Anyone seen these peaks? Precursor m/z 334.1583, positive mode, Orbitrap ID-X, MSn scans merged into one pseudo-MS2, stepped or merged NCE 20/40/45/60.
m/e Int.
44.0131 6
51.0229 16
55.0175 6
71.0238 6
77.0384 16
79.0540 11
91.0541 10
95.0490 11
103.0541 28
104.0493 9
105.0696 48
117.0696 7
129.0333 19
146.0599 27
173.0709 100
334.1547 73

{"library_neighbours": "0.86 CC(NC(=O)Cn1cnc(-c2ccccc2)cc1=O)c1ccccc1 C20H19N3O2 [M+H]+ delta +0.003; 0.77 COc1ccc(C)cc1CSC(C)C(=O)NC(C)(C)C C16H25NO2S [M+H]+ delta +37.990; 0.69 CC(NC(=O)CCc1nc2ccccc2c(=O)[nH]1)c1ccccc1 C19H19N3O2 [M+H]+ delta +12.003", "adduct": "[M+H]+", "formula": "C17H23N3O2S", "groups": "amide; lactam; thioether; benzene ring", "smiles": "CCCCN1C(=O)C(CC(=O)NCC)SC1=Nc1ccccc1"}
